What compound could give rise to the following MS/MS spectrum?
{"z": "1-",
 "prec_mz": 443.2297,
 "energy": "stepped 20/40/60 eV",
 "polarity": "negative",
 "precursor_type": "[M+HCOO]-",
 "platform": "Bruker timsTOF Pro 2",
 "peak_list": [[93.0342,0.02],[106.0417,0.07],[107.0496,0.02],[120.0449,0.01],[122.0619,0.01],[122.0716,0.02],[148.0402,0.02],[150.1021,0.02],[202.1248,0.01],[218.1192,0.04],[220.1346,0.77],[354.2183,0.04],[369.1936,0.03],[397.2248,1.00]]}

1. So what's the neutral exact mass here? 398.2318
2. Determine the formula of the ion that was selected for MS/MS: C23H31N4O5-
3. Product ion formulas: 397.2248 C22H29N4O3-; 354.2183 C21H28N3O2-; 220.1346 C13H18NO2-; 218.1192 C13H16NO2-; 106.0417 C5H4N3-
4. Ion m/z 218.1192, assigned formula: C13H16NO2-
5. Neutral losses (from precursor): CH2O2 (formic acid from the adduct) to 397.2248
6. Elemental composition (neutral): C22H30N4O3
7. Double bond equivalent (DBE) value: 10
8. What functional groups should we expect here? phenol; alcohol; urea; benzene ring; pyrazole
9. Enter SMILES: Cn1nc(C2CCC2)cc1NC(=O)N(Cc1cccc(O)c1)C1CCC(O)CC1
10. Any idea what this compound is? 3-(3-cyclobutyl-1-methyl-1H-pyrazol-5-yl)-1-(4-hydroxycyclohexyl)-1-[(3-hydroxyphenyl)methyl]urea
